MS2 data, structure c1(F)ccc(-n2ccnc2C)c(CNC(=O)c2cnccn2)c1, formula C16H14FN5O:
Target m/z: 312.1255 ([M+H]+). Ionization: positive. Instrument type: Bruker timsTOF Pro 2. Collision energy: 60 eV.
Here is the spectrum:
m/z | INTENSITY [%] | Ion
148.056 | 100 | 
175.067 | 60 | C10H8FN2+
101.039 | 55 | 
121.046 | 52 | 
128.050 | 35 | 
232.089 | 13 | C12H11FN3O+
79.030 | 10 | 
189.083 | 9 | C11H10FN2+
